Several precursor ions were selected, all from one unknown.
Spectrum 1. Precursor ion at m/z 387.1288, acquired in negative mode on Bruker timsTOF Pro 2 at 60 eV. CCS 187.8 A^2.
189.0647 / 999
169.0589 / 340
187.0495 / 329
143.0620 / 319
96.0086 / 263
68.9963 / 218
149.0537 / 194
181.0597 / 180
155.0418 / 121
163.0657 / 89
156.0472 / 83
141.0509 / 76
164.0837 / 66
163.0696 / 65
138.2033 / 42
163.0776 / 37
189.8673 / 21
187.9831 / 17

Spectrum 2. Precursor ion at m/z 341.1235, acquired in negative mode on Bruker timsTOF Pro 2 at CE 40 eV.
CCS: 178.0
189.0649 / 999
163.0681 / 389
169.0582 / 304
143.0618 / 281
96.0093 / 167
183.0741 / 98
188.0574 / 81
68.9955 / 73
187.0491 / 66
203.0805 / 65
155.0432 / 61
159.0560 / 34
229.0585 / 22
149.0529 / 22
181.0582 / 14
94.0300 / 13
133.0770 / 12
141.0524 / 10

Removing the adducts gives 342.1306 from 387.1288 as [M+HCOO]-, 342.1308 from 341.1235 as [M-H]-.
Formula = C15H17F3N4O2
Fragments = from the [M-H]- precursor, 189.0649 C8H8F3N2-, 183.0741 C9H9F2N2-, 169.0582 C8H7F2N2-, 163.0681 C9H8FN2-, 143.0618 C9H7N2-
Smiles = Cc1cc(CNC(=O)Cn2nc(C(F)(F)F)c3c2CCCC3)on1
